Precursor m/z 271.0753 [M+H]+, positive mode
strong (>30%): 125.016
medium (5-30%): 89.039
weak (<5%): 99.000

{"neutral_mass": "270.0672", "formula": "C14H11ClN4", "smiles": "Clc1cccc(CNc2ccc3nccnc3n2)c1", "instrument": "Bruker timsTOF Pro 2", "collision_energy": "40 eV", "ccs": "159.0"}
